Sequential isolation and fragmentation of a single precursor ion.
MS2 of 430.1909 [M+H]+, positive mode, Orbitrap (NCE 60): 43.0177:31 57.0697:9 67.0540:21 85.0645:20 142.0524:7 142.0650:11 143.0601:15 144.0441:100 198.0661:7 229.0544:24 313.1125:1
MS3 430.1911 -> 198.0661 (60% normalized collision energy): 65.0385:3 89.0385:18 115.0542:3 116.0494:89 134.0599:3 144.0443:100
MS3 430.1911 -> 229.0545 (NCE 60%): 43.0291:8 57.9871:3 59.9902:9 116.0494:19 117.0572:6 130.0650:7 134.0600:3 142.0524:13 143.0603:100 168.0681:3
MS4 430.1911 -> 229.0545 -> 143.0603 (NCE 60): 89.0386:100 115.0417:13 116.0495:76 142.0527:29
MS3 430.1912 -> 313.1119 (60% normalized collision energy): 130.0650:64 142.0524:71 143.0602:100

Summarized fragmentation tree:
C21H28N5O3S+ -(C10H19NO3)-> C11H9N4S+
C21H28N5O3S+ -(C5H11NO2)-> C16H17N4OS+
Question: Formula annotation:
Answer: C21H27N5O3S
Question: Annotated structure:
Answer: COCCCNC(=O)CSc1nnc(-c2c[nH]c3ccccc23)n1CC1CCCO1
